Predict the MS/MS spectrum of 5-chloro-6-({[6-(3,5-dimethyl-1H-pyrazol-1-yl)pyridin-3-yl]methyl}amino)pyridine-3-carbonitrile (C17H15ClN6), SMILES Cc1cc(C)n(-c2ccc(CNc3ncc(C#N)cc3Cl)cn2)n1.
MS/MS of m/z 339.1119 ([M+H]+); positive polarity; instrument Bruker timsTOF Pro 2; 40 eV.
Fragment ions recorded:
abundant, above 30% of base peak: m/z 159.0921, 186.1033 [C11H12N3+], 160.0995, 187.1101 [C11H13N3+]
less abundant, 5-30%: m/z 146.0842, 145.0767, 143.0733, 144.0807
